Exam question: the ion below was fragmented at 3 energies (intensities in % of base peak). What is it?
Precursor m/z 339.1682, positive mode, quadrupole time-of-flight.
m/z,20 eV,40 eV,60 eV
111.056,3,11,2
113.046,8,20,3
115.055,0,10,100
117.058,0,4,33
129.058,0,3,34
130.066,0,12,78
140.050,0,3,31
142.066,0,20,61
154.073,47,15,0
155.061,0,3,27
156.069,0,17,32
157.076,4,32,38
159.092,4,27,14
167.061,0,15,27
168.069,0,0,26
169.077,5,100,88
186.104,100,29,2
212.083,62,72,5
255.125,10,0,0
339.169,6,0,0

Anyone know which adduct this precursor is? [M+H]+
Give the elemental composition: C16H18N8O
Translate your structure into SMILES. CC(NC(=O)N1Cc2cnn(-c3ccccc3)c2C1)c1nnnn1C
